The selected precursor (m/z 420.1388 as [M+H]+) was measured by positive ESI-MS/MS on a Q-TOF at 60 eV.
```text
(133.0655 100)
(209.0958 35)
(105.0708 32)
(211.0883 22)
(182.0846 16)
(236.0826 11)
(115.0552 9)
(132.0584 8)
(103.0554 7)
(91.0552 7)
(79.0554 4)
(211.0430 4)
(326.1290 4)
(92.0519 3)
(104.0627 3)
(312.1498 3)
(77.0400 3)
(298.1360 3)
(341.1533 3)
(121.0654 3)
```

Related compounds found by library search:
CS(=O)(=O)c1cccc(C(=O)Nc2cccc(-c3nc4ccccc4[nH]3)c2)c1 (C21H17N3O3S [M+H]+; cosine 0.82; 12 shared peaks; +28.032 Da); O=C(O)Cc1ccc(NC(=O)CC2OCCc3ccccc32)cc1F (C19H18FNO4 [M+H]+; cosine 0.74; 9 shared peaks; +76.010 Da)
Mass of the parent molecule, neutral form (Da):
419.1304
Candidate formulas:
C23H21N3O3S (+2.8 ppm), C21H18FN7S (-3.1 ppm), C16H26N3O6PS (+8.4 ppm); 183 CHNOPSFCl formulas within 10 ppm
Which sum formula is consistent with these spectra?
C23H21N3O3S
Product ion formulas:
236.0826 C14H10N3O+, 209.0958 C15H13O+, 133.0655 C9H9O+, 115.0552 C9H7+, 105.0708 C8H9+, 103.0554 C8H7+, 91.0552 C7H7+, 79.0554 C6H7+
In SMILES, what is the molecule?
c1(S(C)(=O)=O)ccc(CC)c(C(=O)Nc2ccc(-c3nc4ccccc4[nH]3)cc2)c1
